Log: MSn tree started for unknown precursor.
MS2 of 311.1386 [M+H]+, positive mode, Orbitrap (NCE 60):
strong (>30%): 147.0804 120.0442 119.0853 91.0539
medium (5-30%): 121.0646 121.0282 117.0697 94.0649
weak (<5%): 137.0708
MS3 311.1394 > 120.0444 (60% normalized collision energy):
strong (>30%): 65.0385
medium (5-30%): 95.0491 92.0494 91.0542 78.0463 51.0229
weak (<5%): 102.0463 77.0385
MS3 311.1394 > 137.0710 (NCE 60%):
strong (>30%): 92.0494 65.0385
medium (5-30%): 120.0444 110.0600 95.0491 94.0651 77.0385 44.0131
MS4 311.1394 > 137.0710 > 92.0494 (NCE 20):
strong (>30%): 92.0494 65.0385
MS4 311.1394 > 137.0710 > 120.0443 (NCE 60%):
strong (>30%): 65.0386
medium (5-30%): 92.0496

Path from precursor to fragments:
C18H19N2O3+ -(C11H13NO2)-> C7H6NO+
C18H19N2O3+ -(C11H10O2)-> C7H9N2O+ -(CH3NO)-> C6H6N+
C18H19N2O3+ -(C11H10O2)-> C7H9N2O+ -(H3N)-> C7H6NO+
Formula: C18H18N2O3
Smiles: Cc1ccc2c(c1)CCC(C(=O)Nc1ccc(C(N)=O)cc1)O2
